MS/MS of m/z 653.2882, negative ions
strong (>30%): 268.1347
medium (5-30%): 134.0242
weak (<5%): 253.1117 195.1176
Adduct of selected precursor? [2M-H]-
Predicted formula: C19H21NO4
Formula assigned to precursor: C38H41N2O8-
Assign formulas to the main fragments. 268.1347 C17H18NO2-, 134.0242 C7H4NO2-
Connectivity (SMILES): Cc1cc(C)cc(CC(=O)N(C)c2ccc(OCC(=O)O)cc2)c1
Chemical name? 2-{4-[2-(3,5-dimethylphenyl)-N-methylacetamido]phenoxy}acetic acid
MS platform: Bruker timsTOF Pro 2
Collision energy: 60 eV
CCS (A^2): 251.5
